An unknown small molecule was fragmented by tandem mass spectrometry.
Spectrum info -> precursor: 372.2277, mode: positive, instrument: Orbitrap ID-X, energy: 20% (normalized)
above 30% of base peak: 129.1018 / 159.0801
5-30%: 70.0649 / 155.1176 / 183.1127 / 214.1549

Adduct [M+H]+ -> M = 372.2277 - 1.0073 = 371.2204 Da
The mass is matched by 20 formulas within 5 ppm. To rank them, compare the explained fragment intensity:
C21H29N3O3 -1.3 ppm, 100%
C15H30N7O2P +1.5 ppm, 100%
C14H26FN9O2 +2.9 ppm, 100%
C14H29N9OS -3.1 ppm, 100%
Result: C21H29N3O3 (-1.3 ppm, RDBE 9). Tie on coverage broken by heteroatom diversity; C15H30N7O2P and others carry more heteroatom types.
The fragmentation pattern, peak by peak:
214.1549 C10H20N3O2+, loss of C11H10O
183.1127 C9H15N2O2+, loss of C12H15NO
159.0801 C11H11O+, loss of C10H19N3O2
155.1176 C8H15N2O+, loss of C13H15NO2
129.1018 C6H13N2O+, loss of C15H17NO2
70.0649 C4H8N+, loss of C17H22N2O3; pyrrolinium (proline/pyrrolidine immonium)
The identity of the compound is CCc1oc2ccccc2c1CN(C)C(=O)C1CCCN1C(=O)NC(C)C, formula C21H29N3O3.
